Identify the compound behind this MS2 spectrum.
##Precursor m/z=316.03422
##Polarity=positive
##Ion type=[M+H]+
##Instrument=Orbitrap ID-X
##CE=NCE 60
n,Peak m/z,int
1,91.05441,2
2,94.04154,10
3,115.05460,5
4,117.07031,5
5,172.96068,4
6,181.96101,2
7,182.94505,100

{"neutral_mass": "315.0259", "precursor_ion": "C16H15BrNO+", "fragments": "182.94505 C7H4BrO+, 117.07031 C9H9+, 115.05460 C9H7+", "diagnostic_ions": "91.05441 = benzyl/tropylium", "formula": "C16H14BrNO", "rdbe": "10", "groups": "amide; benzene ring; aryl bromide", "smiles": "O=C(c1ccccc1Br)N1CCc2ccccc2C1", "name": "2-(2-Bromobenzoyl)-1,2,3,4-tetrahydroisoquinoline"}
